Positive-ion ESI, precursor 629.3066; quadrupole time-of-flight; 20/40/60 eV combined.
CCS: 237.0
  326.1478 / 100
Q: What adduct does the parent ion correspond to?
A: [2M+Na]+
Q: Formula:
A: C16H21N3O3
Q: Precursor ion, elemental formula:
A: C32H42N6NaO6+
